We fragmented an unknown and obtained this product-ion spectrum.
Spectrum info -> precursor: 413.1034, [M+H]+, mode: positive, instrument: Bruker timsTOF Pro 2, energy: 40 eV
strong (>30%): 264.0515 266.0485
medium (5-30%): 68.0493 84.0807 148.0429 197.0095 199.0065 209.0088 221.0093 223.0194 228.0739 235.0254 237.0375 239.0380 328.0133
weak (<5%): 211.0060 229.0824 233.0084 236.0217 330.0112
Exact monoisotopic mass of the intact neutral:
412.0948
Give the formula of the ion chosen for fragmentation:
C15H21ClF3N4O2S+
Which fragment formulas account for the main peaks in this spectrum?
328.0133 C10H10ClF3N3O2S+, 264.0515 C10H10ClF3N3+, 228.0739 C10H9F3N3+, 221.0093 C8H5ClF3N2+, 209.0088 C7H5ClF3N2+, 148.0429 C5H10NO2S+, 84.0807 C5H10N+, 68.0493 C4H6N+
Determine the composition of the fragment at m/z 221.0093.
C8H5ClF3N2+
Which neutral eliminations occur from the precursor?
C5H11N (piperidine) to 328.0133
Diagnostic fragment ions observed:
84.0807 = tetrahydropyridinium (piperidine type)
What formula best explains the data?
C15H20ClF3N4O2S
How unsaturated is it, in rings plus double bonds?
6
Does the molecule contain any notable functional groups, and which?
aniline nitrogen, sulfonamide, pyridine, piperidine, piperazine, trifluoromethyl, aryl chloride
Tentative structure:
O=S(=O)(N1CCCCC1)N1CCN(c2ncc(C(F)(F)F)cc2Cl)CC1
